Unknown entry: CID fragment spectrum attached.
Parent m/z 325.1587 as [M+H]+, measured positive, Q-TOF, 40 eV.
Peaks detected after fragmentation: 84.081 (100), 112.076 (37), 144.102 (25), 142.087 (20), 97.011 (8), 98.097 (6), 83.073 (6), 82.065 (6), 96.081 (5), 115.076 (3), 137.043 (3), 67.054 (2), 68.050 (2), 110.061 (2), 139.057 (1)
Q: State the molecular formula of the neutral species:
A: C16H24N2O3S
Q: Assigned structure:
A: COC(=O)C1(C)CCN(C(=O)NCC(C)Cc2cccs2)C1
